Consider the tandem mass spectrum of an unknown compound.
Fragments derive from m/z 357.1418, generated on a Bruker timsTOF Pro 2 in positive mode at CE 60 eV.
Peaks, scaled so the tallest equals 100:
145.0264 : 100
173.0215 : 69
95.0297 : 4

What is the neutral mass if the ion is [M+H]+? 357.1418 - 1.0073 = 356.1345 Da.
Taking C17H19F3N2O3 from the 80 candidates at 10 ppm (-0.7 ppm error, RDBE 8).
Fragment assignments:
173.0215 C8H4F3O+, loss of C9H16N2O2
145.0264 C7H4F3+, loss of C10H16N2O3
For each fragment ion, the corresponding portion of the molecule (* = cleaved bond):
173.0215 *C(=O)c1cccc(C(F)(F)F)c1
145.0264 *c1cccc(C(F)(F)F)c1
The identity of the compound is O=C(O)C(C1CC1)N1CCN(C(=O)c2cccc(C(F)(F)F)c2)CC1, formula C17H19F3N2O3.
